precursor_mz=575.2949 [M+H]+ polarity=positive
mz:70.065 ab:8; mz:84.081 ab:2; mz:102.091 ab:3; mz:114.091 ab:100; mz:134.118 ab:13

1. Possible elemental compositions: C29H45F2O7P (+0.9 ppm), C30H42N2O9 (-2.5 ppm), C33H44ClFO5 (+2.6 ppm), C31H46ClF3O2S (+3.0 ppm), C23H44F2N4O8S (+4.9 ppm); 183 CHNOPSFCl formulas within 5 ppm
2. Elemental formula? C30H42N2O9
3. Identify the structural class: Benzene and substituted derivatives / Benzophenones
4. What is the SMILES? CCc1c(O)cc(O)c(C(=O)c2ccc(OCCN3CCOCC3)c(OC)c2)c1CC(=O)N(CCOC)CCOC
5. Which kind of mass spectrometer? Orbitrap ID-X
6. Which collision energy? NCE 15/20/30/60 merged
